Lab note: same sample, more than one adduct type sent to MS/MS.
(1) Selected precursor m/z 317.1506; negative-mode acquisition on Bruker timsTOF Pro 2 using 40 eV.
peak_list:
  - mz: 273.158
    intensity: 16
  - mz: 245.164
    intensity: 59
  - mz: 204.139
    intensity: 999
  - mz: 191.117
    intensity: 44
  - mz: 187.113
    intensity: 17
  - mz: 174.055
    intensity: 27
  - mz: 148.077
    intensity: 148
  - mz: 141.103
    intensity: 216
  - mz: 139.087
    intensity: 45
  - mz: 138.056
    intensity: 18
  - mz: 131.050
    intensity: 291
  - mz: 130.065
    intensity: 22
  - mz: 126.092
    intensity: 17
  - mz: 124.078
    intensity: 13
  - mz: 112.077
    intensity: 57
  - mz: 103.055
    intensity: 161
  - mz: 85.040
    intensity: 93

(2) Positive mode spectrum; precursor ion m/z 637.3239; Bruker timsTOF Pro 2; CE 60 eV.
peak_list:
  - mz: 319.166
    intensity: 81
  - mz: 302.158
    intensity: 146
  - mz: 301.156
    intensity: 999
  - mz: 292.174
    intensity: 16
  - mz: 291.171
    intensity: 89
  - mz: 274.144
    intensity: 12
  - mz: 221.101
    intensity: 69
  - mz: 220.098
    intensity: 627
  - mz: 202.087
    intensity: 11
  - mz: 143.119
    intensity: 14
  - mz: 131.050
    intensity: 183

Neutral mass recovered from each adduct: 318.1579 from 317.1506 as [M-H]-, 318.1583 from 637.3239 as [2M+H]+.
FORMULA	C17H22N2O4
FRAGMENTS	from the [M-H]- precursor, 204.139 C13H18NO-, 148.077 C9H10NO-, 141.103 C7H13N2O-, 131.050 C9H7O-, 103.055 C8H7-
SMILES	CC(C)C1C(=O)NCCN1C(=O)CCc1ccc(C(=O)O)cc1
NAME	4-{3-oxo-3-[3-oxo-2-(propan-2-yl)piperazin-1-yl]propyl}benzoic acid
